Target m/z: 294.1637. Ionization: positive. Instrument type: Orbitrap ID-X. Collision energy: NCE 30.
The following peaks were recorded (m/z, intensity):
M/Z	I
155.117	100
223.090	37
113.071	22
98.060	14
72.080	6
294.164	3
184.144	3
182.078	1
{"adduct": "[M+H]+", "formula": "C15H23N3OS", "smiles": "CC(CNC(=O)N1CCCC1)N1CCc2sccc2C1"}
